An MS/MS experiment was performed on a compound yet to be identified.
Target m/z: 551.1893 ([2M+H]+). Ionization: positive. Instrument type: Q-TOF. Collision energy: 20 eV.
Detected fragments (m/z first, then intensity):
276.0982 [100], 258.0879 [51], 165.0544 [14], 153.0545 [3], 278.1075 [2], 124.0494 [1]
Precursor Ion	C26H27N6O8+
Formula	C13H13N3O4
Rdbe	9
Smiles	COc1ccc(CNC(=O)c2cn[nH]c2)cc1C(=O)O
